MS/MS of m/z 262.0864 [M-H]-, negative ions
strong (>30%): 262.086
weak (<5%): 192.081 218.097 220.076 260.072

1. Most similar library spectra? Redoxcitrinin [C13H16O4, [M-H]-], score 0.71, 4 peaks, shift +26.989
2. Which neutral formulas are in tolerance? C6H15F2N3O6 (+3.0 ppm), C17H13NO2 (-3.6 ppm), C9H15ClFN5O (-4.7 ppm); 12 CHNOPSFCl formulas within 5 ppm
3. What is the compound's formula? C17H13NO2
4. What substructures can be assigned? phenol; benzene ring; pyridine
5. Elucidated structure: Oc1cc(O)cc(C=Cc2ccnc3ccccc23)c1
6. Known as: RV01
7. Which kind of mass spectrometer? Orbitrap ID-X
8. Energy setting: NCE 20%
